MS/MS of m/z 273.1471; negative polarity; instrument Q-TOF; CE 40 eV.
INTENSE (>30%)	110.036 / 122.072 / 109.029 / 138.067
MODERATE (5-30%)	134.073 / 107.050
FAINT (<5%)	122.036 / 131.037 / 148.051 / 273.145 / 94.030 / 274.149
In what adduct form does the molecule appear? [M-H]-. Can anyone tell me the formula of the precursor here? C13H17N6O-. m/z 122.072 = C6H8N3-. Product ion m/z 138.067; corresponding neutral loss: C7H9N3. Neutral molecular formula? C13H18N6O. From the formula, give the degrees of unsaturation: 8. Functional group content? piperidine, pyrimidine. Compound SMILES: CCOc1cc(N2CCC(c3nnc[nH]3)CC2)ncn1.
